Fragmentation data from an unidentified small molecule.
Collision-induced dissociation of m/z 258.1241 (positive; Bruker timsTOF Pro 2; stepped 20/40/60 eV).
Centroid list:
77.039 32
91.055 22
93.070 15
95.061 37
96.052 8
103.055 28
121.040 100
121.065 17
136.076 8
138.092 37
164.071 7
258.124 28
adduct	[M+H]+
neutral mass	257.1164
fragments	138.092 C8H12NO+, 121.040 C6H5N2O+, 103.055 C8H7+, 95.061 C5H7N2+, 77.039 C6H5+
formula	C14H15N3O2
smiles	O=C(Nc1ccncc1)N1CCCC1c1ccco1
